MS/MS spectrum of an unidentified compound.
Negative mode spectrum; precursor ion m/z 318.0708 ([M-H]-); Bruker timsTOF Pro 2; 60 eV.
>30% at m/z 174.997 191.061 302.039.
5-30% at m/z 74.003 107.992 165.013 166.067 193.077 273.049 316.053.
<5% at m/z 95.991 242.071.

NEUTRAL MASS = 319.0779
PRECURSOR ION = C18H12N3OS-
FRAGMENTS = 302.039 C17H8N3OS-, 174.997 C8H3N2OS-, 166.067 C12H8N-
FORMULA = C18H13N3OS
RDBE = 14
GROUPS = benzene ring, pyridine, thiophene, pyrimidine
SMILES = CC(=Cc1ccc2cnccc2c1)c1nc2sccc2c(=O)[nH]1
